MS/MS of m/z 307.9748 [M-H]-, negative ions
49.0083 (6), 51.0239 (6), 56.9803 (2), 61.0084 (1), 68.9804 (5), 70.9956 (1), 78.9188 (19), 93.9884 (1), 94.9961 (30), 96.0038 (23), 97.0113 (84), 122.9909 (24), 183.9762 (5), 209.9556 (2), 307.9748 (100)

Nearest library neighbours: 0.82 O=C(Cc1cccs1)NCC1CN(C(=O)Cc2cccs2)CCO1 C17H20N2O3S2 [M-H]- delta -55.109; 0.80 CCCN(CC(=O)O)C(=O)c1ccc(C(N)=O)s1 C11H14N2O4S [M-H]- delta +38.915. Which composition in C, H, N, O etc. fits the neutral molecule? C13H12BrNOS. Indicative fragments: 78.9188 = bromide. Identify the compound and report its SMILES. Cc1cc(NC(=O)Cc2cccs2)ccc1Br. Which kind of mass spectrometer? Orbitrap ID-X, MSn scans merged into one pseudo-MS2. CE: stepped or merged NCE 20/30/40/60.
